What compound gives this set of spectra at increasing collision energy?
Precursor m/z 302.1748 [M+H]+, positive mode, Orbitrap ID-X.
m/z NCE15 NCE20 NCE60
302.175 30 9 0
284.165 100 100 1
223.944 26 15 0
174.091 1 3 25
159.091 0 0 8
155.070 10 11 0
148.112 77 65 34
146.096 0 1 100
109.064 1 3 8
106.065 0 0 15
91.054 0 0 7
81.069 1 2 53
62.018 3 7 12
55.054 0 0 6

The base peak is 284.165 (C18H22NO2+) when the collision energy is low and 146.096 (C10H12N+) when it is high.
Interpreted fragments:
284.165 C18H22NO2+; 174.091 C11H12NO+; 155.070 C8H11O3+; 148.112 C10H14N+; 146.096 C10H12N+; 106.065 C7H8N+; 81.069 C6H9+
What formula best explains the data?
C18H23NO3
Please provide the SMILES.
O=C(O)C1CCCCC1C(=O)Nc1ccc2c(c1)CCCC2
